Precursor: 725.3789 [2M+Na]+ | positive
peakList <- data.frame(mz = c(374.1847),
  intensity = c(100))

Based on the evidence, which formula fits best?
C21H25N3O2
Annotated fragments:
374.1847 C21H25N3NaO2+
MS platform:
Bruker timsTOF Pro 2
CE:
60 eV
Collision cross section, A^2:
279.7
